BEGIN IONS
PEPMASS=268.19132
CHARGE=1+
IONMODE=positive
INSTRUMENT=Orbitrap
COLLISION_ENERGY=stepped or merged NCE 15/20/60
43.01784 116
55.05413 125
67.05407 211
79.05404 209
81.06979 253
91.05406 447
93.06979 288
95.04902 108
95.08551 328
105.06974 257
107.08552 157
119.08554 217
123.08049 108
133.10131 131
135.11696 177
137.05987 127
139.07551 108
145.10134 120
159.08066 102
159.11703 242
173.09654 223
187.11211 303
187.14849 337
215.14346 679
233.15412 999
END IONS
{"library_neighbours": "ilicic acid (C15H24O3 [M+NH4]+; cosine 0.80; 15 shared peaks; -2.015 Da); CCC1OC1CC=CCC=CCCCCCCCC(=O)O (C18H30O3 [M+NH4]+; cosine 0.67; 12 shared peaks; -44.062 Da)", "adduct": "[M+NH4]+", "candidate_formulas": "C8H22N6OS (-0.3 ppm), C15H22O3 (+2.4 ppm), C13H24F2S (+3.3 ppm); 4 CHNOPSFCl formulas within 5 ppm", "formula": "C15H22O3", "class": "Prenol lipids / Terpene lactones", "smiles": "C=CC(C)(O)CCC=C(C)C1CC=C(C)C(=O)O1"}
